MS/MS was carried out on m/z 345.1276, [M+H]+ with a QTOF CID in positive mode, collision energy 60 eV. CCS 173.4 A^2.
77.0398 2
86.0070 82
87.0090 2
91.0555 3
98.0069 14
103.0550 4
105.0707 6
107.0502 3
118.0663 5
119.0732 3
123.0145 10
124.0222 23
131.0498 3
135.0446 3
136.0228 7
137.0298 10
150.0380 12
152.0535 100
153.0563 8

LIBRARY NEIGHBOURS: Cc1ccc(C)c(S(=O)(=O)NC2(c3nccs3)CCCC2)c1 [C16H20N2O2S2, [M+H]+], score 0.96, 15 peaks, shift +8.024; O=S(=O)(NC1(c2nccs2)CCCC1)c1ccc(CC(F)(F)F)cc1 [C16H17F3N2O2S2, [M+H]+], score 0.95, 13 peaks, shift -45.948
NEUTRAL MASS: 344.1195
FORMULA: C18H20N2O3S
FRAGMENTS: 152.0535 C8H10NS+, 150.0380 C8H8NS+, 137.0298 C7H7NS+, 136.0228 C7H6NS+, 124.0222 C6H6NS+, 123.0145 C6H5NS+, 98.0069 C4H4NS+, 86.0070 C3H4NS+
SMILES: O=C(CCc1ccc(C(=O)O)cc1)NC1(c2nccs2)CCCC1
NAME: 4-(2-{[1-(1,3-thiazol-2-yl)cyclopentyl]carbamoyl}ethyl)benzoic acid
